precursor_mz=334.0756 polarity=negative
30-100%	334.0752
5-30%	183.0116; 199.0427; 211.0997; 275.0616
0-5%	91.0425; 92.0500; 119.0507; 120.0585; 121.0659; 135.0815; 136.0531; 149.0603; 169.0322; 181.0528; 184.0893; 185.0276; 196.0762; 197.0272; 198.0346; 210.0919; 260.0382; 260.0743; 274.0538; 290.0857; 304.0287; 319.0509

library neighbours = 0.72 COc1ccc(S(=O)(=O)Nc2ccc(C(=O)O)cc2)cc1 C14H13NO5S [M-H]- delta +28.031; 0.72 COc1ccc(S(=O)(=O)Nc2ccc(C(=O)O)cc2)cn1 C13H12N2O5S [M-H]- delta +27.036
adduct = [M-H]-
formula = C16H17NO5S
fragments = 275.0616 C14H13NO3S-, 199.0427 C9H11O3S-, 183.0116 C8H7O3S-
rdbe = 9
smiles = c1(S(=O)(=O)Nc2cccc(C(=O)O)c2)ccc(OC)c(CC)c1
name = 3-(3-ethyl-4-methoxybenzenesulfonamido)benzoic acid
instrument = Bruker timsTOF Pro 2
collision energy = stepped 20/40/60 eV
ccs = 179.0
